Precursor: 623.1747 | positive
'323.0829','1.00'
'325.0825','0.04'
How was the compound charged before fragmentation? [2M+Na]+
What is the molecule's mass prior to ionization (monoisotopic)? 300.0932
Which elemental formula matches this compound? C16H16N2O2S
MS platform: Bruker timsTOF Pro 2
Energy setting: 20/40/60 eV combined
Collision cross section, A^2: 242.4
